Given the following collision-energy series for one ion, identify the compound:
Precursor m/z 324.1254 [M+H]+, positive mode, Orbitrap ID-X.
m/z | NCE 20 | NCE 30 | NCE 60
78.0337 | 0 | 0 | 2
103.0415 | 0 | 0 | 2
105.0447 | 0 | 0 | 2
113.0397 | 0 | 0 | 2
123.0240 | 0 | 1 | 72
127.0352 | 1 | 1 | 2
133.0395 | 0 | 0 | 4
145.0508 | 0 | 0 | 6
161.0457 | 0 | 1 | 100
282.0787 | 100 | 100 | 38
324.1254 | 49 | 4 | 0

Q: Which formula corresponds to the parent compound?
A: C17H14FN5O
Q: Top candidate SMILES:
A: CC(C)n1nnc2ccc(-c3noc(-c4ccc(F)cc4)n3)cc21
Q: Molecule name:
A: 6-[5-(4-FLUOROPHENYL)-1,2,4-OXADIAZOL-3-YL]-1-(PROPAN-2-YL)-1H-1,2,3-BENZOTRIAZOLE
